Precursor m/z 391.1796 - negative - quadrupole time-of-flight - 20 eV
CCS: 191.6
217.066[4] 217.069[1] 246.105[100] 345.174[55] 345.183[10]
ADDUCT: [M+HCOO]-
NEUTRAL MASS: 346.1805
CANDIDATE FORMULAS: C17H30O5S (0.0 ppm), C11H23FN10S (+0.6 ppm), C18H23FN4O2 (+2.6 ppm), C10H28ClFN8S (-4.7 ppm), C11H28F2N6S2 (+8.4 ppm); 44 CHNOPSFCl formulas within 10 ppm
FORMULA: C18H23FN4O2
FRAGMENTS: 345.174 C18H22FN4O2-, 246.105 C13H13FN3O-
SMILES: CCN(CC(=O)NC(C)(C)C)C(=O)c1ccc(-n2cccn2)c(F)c1
